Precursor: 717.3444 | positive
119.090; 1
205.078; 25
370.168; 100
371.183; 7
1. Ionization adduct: [2M+Na]+
2. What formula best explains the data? C17H25N5OS
3. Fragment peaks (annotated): 370.168 C17H25N5NaOS+
4. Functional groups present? tertiary amine; urea; thiophene; pyrazole
5. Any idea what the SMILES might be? CC(C)(C)n1cc(NC(=O)NCCN2CCc3sccc3C2)cn1
6. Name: 3-(1-tert-butyl-1H-pyrazol-4-yl)-1-(2-{4H,5H,6H,7H-thieno[3,2-c]pyridin-5-yl}ethyl)urea
7. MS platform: Bruker timsTOF Pro 2
8. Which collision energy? 40 eV
9. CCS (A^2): 269.1
